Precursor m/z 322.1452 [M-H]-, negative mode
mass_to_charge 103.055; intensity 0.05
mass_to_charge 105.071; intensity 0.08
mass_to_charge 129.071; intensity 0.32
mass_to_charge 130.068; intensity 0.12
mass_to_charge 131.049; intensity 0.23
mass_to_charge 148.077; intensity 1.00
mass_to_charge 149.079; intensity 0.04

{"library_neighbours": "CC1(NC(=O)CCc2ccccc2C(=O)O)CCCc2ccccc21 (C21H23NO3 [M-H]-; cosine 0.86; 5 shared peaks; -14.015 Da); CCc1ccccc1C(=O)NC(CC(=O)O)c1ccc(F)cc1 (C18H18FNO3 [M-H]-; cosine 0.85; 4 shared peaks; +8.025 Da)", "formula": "C20H21NO3", "smiles": "CC1(NC(=O)CCc2ccc(C(=O)O)cc2)Cc2ccccc2C1", "instrument": "Bruker timsTOF Pro 2", "collision_energy": "40 eV", "ccs": "180.7"}
